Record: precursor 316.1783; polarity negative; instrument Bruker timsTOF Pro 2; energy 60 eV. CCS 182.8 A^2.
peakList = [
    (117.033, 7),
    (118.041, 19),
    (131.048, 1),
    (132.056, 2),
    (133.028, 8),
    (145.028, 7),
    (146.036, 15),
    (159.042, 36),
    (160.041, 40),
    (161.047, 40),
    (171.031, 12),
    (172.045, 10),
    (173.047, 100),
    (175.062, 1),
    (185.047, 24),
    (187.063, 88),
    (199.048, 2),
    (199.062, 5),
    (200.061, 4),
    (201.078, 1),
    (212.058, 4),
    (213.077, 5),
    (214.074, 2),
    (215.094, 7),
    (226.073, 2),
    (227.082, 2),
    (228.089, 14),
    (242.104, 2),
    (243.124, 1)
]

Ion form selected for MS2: [M-H]-. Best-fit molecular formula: C16H23N5O2. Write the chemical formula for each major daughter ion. 187.063 C9H7N4O-, 173.047 C8H5N4O-, 161.047 C7H5N4O-. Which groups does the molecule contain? methoxy; tertiary amine; pyridine; piperazine; pyrimidine. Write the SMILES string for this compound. C(COC)N1CCN(c2nccc3c(=O)[nH]cnc23)CC1CC.
